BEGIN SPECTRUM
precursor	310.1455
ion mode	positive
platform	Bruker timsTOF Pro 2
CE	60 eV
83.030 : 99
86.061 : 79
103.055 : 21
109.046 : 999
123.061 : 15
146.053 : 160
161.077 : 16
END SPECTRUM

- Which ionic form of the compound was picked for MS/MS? [M+H]+
- What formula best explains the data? C16H20FNO4
- Structure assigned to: 4-[4-(3-fluorophenyl)-3-methylbutanoyl]morpholine-2-carboxylic acid
- Structure, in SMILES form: C1CN(C(=O)CC(C)Cc2cccc(F)c2)CC(C(=O)O)O1
